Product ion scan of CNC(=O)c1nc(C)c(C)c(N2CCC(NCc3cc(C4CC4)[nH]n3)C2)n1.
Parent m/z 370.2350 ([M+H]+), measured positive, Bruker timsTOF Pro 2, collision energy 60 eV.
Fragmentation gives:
77.039   34%
121.076   49%
134.073   18%
146.072   18%
148.086   18%
163.099   100%
174.103   30%
191.130   18%
